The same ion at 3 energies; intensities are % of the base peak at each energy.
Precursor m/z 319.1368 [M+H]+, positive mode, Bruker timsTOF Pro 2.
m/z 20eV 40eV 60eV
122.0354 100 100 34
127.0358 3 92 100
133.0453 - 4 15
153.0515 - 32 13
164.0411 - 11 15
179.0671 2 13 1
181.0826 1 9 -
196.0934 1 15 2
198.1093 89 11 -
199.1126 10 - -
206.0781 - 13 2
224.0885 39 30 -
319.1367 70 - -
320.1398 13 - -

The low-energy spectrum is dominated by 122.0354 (C5H4N3O+), the high-energy spectrum by 127.0358 (C7H5F2+).
Fragment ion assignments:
224.0885 C12H12F2NO+; 206.0781 C12H10F2N+; 198.1093 C11H14F2N+; 196.0934 C11H12F2N+; 179.0671 C11H9F2+; 153.0515 C9H7F2+; 133.0453 C9H6F+; 127.0358 C7H5F2+
What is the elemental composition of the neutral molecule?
C16H16F2N4O
Molecule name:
3-(3,4-difluorophenyl)-N-(pyridazin-4-yl)piperidine-1-carboxamide
Please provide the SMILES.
O=C(Nc1ccnnc1)N1CCCC(c2ccc(F)c(F)c2)C1
